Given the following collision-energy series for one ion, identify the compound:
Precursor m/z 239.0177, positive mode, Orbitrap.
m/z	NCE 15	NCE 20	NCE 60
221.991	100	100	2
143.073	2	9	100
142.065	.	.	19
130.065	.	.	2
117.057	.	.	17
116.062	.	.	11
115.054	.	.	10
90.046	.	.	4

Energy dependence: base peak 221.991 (C10H9BrN+) at low CE -> 143.073 (C10H9N+) at high CE.
Q: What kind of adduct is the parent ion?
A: [M+H]+
Q: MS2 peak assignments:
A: 221.991 C10H9BrN+; 143.073 C10H9N+; 142.065 C10H8N+; 117.057 C8H7N+; 115.054 C9H7+
Q: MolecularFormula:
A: C10H11BrN2
Q: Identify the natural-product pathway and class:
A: Alkaloids / Tryptophan alkaloids / Simple indole alkaloids
Q: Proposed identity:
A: 2-(6-bromo-1H-indol-3-yl)ethanamine
Q: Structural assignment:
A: NCCc1c[nH]c2cc(Br)ccc12
